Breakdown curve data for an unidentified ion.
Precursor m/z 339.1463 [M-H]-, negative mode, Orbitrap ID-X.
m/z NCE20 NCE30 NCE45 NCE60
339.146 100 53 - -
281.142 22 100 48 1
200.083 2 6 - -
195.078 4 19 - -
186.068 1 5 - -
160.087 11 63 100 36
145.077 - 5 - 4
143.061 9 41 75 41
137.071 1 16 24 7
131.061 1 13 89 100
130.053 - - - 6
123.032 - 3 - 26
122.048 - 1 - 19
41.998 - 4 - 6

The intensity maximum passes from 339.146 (C18H19N4O3-) at low energy to 131.061 (C8H7N2-) at high energy.
{"fragments": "281.142 C16H17N4O-, 195.078 C9H11N2O3-, 160.087 C9H10N3-, 143.061 C9H7N2-, 137.071 C7H9N2O-, 131.061 C8H7N2-", "formula": "C18H20N4O3", "name": "EiM08-43218", "smiles": "O=C(Cn1cc(OC)c(=O)cc1C)NCCc1nc2ccccc2[nH]1"}
